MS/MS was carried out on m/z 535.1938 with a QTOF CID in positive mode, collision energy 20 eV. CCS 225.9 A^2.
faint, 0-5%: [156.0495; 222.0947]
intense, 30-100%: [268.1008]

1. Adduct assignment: [2M+H]+
2. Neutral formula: C13H17NO3S
3. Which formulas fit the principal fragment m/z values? 268.1008 C13H18NO3S+; 222.0947 C12H16NOS+
4. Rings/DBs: 6
5. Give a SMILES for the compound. CC(NC(=O)CCc1ccsc1)(C(=O)O)C1CC1
